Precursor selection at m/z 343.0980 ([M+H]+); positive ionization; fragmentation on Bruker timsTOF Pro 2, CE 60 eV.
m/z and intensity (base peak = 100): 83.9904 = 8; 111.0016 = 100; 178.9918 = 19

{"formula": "C15H14N6O2S", "smiles": "c1cn2c(=O)c(C(=O)N3CCN(c4cnccn4)CC3)cnc2s1", "name": "6-[4-(pyrazin-2-yl)piperazine-1-carbonyl]-5H-[1,3]thiazolo[3,2-a]pyrimidin-5-one"}
